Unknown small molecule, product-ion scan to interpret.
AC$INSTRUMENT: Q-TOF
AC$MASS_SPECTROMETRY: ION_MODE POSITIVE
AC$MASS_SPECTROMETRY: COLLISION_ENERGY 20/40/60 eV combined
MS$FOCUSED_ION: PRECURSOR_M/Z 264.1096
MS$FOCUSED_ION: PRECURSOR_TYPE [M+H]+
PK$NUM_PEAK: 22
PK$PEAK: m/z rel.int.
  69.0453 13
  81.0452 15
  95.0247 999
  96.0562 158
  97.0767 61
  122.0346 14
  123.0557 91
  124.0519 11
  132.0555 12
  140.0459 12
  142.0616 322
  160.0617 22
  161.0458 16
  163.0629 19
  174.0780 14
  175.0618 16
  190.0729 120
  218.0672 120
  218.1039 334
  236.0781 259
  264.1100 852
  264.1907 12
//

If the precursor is [M+H]+, then M = 264.1096 - 1.0073 = 263.1023 Da.
Formula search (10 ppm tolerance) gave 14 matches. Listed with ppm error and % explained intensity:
C11H13N5O3 +1.8 ppm, 100%
C8H14FN5O4 -2.5 ppm, 92%
C9H15F2N5S +2.7 ppm, 78%
C9H18N3O4P -4.4 ppm, 99%
C9H10FN9 -7.6 ppm, 82%
Preferred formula C11H13N5O3 -- +1.8 ppm, RDBE 8, strongest fragment support.
Peak-by-peak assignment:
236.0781 C9H10N5O3+, loss of ethylene (C2H4)
218.1039 C10H12N5O+, loss of formic acid (or H2O + CO) (CH2O2)
218.0672 C9H8N5O2+, loss of C2H6O
190.0729 C8H8N5O+, loss of C3H6O2
142.0616 C5H8N3O2+, loss of C6H6N2O
96.0562 C4H6N3+, loss of C7H8N2O3
95.0247 C4H3N2O+, loss of C7H11N3O2
Proposed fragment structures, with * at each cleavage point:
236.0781 *n1nccc1C(=O)Nc1cnn(CC(=O)O)c1
218.1039 *Cn1cc(NC(=O)c2ccnn2CC)cn1
218.0672 *C(=O)Cn1cc(NC(=O)c2ccnn2*)cn1
142.0616 *Nc1cnn(CC(=O)O)c1
The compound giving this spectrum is 2-[4-(1-ethyl-1H-pyrazole-5-amido)-1H-pyrazol-1-yl]acetic acid, C11H13N5O3, SMILES CCn1nccc1C(=O)Nc1cnn(CC(=O)O)c1.
